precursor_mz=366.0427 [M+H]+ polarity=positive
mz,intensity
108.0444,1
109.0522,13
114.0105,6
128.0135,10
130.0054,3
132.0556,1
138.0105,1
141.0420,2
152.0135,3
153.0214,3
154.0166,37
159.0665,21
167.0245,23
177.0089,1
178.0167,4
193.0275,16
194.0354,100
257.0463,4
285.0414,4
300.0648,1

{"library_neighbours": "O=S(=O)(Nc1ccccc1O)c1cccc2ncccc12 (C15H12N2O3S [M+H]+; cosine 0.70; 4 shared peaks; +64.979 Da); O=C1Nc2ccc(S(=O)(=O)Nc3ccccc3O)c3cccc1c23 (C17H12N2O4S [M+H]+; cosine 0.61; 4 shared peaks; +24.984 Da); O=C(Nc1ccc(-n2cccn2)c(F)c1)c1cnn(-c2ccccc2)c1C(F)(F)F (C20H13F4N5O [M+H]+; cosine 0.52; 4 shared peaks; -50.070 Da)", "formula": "C14H12ClN5O3S", "groups": "methoxy, sulfonamide, pyridine, pyrazole, aryl chloride", "smiles": "COc1cncc(S(=O)(=O)Nc2ccn(-c3ncccc3Cl)n2)c1", "name": "N-[1-(3-chloropyridin-2-yl)-1H-pyrazol-3-yl]-5-methoxypyridine-3-sulfonamide", "instrument": "Orbitrap ID-X", "collision_energy": "45% (normalized)"}
